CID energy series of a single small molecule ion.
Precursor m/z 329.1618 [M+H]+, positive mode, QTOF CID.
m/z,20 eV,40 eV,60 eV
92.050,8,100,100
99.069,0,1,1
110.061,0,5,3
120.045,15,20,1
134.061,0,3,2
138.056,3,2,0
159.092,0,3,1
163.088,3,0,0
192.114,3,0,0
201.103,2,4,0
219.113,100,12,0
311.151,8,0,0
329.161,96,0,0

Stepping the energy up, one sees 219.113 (C12H15N2O2+) lose its lead to 92.050 (C6H6N+).
Formula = C17H20N4O3
Name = (2R,3S)-3-(3-cyclopropyl-1,2,4-oxadiazol-5-yl)-2-methyl-4-(6-methylpyridine-2-carbonyl)morpholine
Smiles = Cc1cccc(C(=O)N2CCOC(C)C2c2nc(C3CC3)no2)n1
